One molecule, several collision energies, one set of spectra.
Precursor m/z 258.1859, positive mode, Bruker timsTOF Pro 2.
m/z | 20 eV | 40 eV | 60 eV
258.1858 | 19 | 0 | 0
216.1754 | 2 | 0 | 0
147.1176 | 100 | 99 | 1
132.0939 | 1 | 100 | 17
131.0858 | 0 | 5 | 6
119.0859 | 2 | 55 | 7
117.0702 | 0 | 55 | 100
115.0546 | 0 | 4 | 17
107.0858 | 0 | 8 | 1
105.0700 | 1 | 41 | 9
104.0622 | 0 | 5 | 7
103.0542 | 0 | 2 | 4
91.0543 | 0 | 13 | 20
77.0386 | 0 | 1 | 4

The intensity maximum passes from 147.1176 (C11H15+) at low energy to 117.0702 (C9H9+) at high energy.
ADDUCT: [M+H-CH3OH]+
FORMULA: C18H27NO2
SMILES: COC1(CC(=O)NCc2ccc(C(C)(C)C)cc2)CCC1
